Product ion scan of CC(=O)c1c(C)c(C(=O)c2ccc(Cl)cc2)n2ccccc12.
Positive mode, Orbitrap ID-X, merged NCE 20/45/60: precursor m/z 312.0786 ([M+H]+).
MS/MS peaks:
over 30%: m/z 138.9946 [C7H4ClO+] / 312.0785 [C18H15ClNO2+]
5 to 30%: m/z 139.0056 / 129.0104 / 270.0683 [C16H13ClNO+]
up to 5%: m/z 43.0179 [C2H3O+]
